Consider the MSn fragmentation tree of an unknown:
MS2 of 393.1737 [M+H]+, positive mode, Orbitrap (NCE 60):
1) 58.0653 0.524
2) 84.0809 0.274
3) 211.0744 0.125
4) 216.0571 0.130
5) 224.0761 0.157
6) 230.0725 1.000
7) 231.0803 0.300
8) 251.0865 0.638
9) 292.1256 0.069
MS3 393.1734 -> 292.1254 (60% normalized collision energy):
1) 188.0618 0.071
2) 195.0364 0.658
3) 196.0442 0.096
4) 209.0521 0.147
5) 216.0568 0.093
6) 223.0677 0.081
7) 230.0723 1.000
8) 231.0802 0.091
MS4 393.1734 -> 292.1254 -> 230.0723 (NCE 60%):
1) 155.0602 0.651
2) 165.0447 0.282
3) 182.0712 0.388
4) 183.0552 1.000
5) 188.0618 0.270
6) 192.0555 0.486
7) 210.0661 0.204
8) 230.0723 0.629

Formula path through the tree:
C19H23F2N4O3+ -(C4H7NO2)-> C15H16F2N3O+ -(C3H7F)-> C12H9FN3O+
Which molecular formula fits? C19H22F2N4O3
Compound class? Quinolines and derivatives / Quinoline carboxylic acids
Give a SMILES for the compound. CC1CN(c2c(F)c(N)c3c(=O)c(C(=O)O)cn(C4CC4)c3c2F)CC(C)N1
Compound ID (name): sparfloxacin
